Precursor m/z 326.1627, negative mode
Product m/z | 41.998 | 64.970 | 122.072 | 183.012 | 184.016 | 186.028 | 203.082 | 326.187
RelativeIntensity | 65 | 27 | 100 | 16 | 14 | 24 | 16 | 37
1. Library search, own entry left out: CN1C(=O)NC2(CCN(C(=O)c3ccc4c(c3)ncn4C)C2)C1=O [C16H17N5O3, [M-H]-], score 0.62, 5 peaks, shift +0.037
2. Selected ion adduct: [M-H]-
3. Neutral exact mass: 327.1695
4. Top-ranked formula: C17H21N5O2
5. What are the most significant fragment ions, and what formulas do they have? 122.072 C6H8N3-; 41.998 CNO-
6. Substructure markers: 41.998 = cyanate
7. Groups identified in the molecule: amide, benzene ring
8. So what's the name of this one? 1-acetyl-N-[1-(5-ethyl-1H-1,2,4-triazol-3-yl)ethyl]-2,3-dihydro-1H-indole-5-carboxamide
9. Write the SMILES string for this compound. c1cc(C(=O)NC(C)c2n[nH]c(CC)n2)cc2c1N(C(C)=O)CC2
10. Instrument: Orbitrap ID-X
11. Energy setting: NCE 45%
